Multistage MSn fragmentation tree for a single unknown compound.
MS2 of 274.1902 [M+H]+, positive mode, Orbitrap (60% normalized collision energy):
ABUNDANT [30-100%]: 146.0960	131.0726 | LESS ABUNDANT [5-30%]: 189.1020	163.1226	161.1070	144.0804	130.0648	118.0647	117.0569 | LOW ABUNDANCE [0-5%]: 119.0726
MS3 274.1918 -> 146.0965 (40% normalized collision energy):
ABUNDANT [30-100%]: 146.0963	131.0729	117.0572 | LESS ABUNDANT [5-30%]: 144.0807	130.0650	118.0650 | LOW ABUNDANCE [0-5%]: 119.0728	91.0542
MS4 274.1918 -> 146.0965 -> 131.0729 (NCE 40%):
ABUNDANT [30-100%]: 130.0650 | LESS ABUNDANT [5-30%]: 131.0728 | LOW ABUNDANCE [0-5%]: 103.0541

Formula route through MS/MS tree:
C16H24N3O+ -(C6H12N2O)-> C10H12N+ -(CH3)-> C9H9N+
1. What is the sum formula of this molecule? C16H23N3O
2. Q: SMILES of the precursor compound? O=C(NC1CCCC1)N1CCC(c2ccccn2)CC1
